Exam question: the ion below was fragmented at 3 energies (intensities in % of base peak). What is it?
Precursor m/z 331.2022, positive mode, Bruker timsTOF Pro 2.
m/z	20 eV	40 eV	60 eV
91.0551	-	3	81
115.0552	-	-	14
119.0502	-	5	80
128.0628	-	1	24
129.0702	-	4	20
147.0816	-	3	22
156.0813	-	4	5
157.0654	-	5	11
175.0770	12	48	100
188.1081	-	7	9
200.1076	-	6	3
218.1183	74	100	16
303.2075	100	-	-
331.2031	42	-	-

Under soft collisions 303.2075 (C18H27N2O2+) leads; under hard collisions 175.0770 (C11H11O2+) leads.
ADDUCT: [M+H]+
FORMULA: C19H26N2O3
SMILES: CC(C)CC1C(=O)NCCN1C(=O)c1cccc(C2CCOC2)c1
